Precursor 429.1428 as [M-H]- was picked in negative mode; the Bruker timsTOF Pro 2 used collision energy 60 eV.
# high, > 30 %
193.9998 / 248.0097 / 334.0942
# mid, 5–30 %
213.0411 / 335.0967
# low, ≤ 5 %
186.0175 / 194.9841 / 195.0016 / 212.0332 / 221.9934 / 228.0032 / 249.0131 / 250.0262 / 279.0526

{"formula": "C18H22ClF3N6O", "groups": "amide; tertiary amine; benzene ring; piperazine; trifluoromethyl; aryl chloride", "smiles": "Cc1nc(CN2CCN(C(C)C(=O)Nc3ccc(Cl)c(C(F)(F)F)c3)CC2)n[nH]1", "name": "N-[4-chloro-3-(trifluoromethyl)phenyl]-2-{4-[(5-methyl-1H-1,2,4-triazol-3-yl)methyl]piperazin-1-yl}propanamide"}
